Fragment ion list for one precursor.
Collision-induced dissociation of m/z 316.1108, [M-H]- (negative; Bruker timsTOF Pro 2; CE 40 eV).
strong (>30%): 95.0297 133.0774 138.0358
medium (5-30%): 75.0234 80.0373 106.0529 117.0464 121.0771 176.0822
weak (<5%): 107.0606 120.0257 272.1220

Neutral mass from [M-H]-: 316.1108 + 1.0073 = 317.1181 Da.
Accurate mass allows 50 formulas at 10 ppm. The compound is C16H16FN3O3 (+1.6 ppm, 10 rings plus double bonds).
Assigned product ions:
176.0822 C9H10N3O-, loss of C7H5FO2
138.0358 C7H5FNO-, loss of C9H10N2O2
133.0774 C8H9N2-, loss of C8H6FNO3
121.0771 C7H9N2-, loss of C9H6FNO3
117.0464 C7H5N2-, loss of C9H10FNO3
95.0297 C6H4F-, loss of C10H11N3O3
75.0234 C6H3-, loss of C10H12FN3O3
Note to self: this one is O=C(O)c1cn[nH]c1C1CCCCN1C(=O)c1cccc(F)c1, C16H16FN3O3.
